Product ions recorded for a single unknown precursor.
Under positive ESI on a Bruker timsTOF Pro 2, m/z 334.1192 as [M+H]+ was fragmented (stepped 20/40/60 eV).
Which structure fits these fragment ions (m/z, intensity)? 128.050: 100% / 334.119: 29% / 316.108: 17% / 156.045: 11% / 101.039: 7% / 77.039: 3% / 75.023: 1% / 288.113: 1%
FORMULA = C19H15N3O3
SMILES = CC1Oc2ccc(NC(=O)c3ccc4ccccc4n3)cc2NC1=O
